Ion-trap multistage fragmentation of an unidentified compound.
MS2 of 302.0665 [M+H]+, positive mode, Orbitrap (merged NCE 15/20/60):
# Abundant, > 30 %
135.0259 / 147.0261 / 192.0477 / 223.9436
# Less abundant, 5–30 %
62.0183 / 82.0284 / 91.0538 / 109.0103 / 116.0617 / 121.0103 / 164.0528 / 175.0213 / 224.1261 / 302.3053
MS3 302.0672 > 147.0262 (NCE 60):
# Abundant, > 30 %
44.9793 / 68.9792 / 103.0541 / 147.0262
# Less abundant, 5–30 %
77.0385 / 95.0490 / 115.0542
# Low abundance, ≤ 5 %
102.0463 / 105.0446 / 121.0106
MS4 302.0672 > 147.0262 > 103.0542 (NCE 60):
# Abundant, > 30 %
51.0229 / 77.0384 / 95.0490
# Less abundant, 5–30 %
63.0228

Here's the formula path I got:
C16H16NOS2+ -(C7H9NOS)-> C9H7S+ -(CS)-> C8H7+
{"formula": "C16H15NOS2", "smiles": "O=C1NCCC1(Sc1ccccc1)Sc1ccccc1"}
